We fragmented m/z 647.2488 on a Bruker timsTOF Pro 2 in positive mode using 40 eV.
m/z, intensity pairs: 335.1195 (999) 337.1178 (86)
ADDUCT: [2M+Na]+
NEUTRAL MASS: 312.1296
FORMULA: C18H20N2OS
FRAGMENTS: 335.1195 C18H20N2NaOS+
